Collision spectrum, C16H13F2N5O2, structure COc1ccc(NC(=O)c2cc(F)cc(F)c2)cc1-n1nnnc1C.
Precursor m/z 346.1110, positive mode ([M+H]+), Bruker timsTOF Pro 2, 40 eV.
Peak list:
STRONG (30-100%) at m/z 141.0159 [C7H3F2O+].
MEDIUM (5-30%) at m/z 113.0206 [C6H3F2+] 285.0718 162.0680 146.0722 164.0591 146.0487 161.0721 131.0613 148.0640.
WEAK (0-5%) at m/z 300.0954 190.0728 [C8H8N5O+] 244.0445 177.0900.
